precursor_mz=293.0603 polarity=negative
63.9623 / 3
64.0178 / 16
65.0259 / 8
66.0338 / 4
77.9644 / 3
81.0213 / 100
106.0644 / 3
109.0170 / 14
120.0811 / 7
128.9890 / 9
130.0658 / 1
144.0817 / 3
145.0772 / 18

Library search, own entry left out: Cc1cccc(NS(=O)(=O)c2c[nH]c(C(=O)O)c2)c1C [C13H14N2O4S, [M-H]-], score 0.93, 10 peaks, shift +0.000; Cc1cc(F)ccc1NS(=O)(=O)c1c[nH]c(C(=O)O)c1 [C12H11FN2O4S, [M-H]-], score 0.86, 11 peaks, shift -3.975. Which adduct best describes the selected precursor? [M-H]-. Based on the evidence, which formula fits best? C13H14N2O4S. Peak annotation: 128.9890 C4H3NO2S-; 120.0811 C8H10N-; 109.0170 C5H3NO2-; 66.0338 C4H4N-; 64.0178 C4H2N-. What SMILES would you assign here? c1c(C)ccc(C)c1NS(=O)(=O)c1c[nH]c(C(=O)O)c1. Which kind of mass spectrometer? Bruker timsTOF Pro 2. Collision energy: 60 eV. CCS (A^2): 237.6.
